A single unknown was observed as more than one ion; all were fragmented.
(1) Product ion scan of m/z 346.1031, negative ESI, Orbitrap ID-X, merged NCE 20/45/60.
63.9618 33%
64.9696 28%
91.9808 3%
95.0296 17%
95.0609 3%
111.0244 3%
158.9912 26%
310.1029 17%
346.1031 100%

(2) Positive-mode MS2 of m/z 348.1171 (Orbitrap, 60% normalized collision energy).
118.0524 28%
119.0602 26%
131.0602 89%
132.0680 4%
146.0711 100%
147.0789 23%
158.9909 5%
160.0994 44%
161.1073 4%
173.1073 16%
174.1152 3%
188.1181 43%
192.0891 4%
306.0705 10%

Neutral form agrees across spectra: 347.1104 from 346.1031 as [M-H]-, 347.1098 from 348.1171 as [M+H]+.
- Proposed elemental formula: C17H18FN3O2S
- Write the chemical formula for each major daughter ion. from the [M+H]+ precursor, 188.1181 C11H14N3+, 160.0994 C10H12N2+, 146.0711 C8H8N3+, 131.0602 C8H7N2+, 118.0524 C7H6N2+
- What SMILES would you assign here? CCCn1cnc2cc(CNS(=O)(=O)c3ccc(F)cc3)ccc21
- What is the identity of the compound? 4-FLUORO-N-[(1-PROPYL-1H-1,3-BENZODIAZOL-5-YL)METHYL]BENZENE-1-SULFONAMIDE
